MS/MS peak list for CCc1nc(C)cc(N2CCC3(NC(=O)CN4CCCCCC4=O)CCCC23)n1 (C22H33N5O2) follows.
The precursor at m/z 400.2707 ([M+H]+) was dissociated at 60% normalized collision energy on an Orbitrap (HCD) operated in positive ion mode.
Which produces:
#MZ  abundance
44.049  6
81.070  2
91.054  3
93.070  6
95.049  2
98.096  94
121.076  4
123.092  2
124.076  5
126.091  100
138.103  17
150.103  50
154.086  7
202.134  5
230.166  19
247.192  11
